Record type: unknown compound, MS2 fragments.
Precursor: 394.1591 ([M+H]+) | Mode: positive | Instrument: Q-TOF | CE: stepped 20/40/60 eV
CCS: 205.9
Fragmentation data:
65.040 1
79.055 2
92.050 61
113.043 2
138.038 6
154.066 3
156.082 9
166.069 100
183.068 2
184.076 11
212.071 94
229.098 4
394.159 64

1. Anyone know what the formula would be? C22H23N3O2S
2. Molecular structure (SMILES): C(Cc1nc2c(s1)CCCC2)NC(=O)c1ccc(OCc2ccccn2)cc1
